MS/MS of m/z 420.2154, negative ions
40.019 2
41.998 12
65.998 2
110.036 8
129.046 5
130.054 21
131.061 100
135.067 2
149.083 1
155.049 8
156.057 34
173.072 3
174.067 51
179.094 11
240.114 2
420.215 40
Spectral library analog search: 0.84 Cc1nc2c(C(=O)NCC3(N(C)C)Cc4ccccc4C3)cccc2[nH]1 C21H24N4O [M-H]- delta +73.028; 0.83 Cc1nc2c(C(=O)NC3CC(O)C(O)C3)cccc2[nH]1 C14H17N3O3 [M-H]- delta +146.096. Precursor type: [M-H]-. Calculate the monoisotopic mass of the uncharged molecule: 421.2226. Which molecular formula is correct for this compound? C22H27N7O2. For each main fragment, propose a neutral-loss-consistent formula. 179.094 C8H11N4O-, 174.067 C9H8N3O-, 156.057 C9H6N3-, 155.049 C9H5N3-, 131.061 C8H7N2-, 130.054 C8H6N2-, 129.046 C8H5N2-, 41.998 CNO-. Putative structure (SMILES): Cc1nc2c(C(=O)NC3CCCN(c4cc(N5CCOCC5)ncn4)C3)cccc2[nH]1. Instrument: Orbitrap ID-X, MSn scans merged into one pseudo-MS2. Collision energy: stepped or merged NCE 20/40/60.
